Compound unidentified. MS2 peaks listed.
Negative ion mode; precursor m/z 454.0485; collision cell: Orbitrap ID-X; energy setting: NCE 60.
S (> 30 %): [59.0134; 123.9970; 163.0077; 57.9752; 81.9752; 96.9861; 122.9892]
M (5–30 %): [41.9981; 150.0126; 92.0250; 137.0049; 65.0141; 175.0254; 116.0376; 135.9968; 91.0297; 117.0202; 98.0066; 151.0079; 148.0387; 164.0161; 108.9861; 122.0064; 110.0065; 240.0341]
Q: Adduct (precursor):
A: [M-H]-
Q: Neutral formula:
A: C16H17N5O7S2
Q: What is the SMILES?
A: O=C1C(NC(=O)C(=NOC)c2csc(N)n2)C2SCC(COC(C)=O)=C(C(=O)O)N12
Q: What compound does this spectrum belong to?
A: cefotaxime
Q: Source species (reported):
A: Melodinus khasianus, Melodinus cochinchinensis
